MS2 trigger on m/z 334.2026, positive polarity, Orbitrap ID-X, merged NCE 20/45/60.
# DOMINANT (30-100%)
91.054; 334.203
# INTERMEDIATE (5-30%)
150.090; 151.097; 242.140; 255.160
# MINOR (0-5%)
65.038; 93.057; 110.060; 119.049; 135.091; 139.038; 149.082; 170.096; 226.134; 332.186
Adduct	[M+H]+
Formula	C20H23N5
Fragments	242.140 C13H16N5+, 151.097 C7H11N4+, 91.054 C7H7+
Neutral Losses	C7H8 (toluene) to 242.140
Diagnostic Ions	91.054 = benzyl/tropylium
Smiles	c1(Cn2cnnc2C2CCCN(Cc3ccccn3)C2)ccccc1
Name	3-(4-benzyl-4H-1,2,4-triazol-3-yl)-1-(2-pyridylmethyl)piperidine
